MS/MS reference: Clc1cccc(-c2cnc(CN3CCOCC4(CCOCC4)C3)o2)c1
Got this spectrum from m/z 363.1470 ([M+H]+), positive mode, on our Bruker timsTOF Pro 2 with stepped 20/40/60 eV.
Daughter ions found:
MZ	Relative
72.0822	0.06
83.0504	0.03
86.0613	0.02
88.0767	0.04
102.0471	0.04
137.0160	0.32
156.1027	0.03
184.1340	1.00
192.0219	0.40
363.1478	0.93
Collision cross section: 191.2
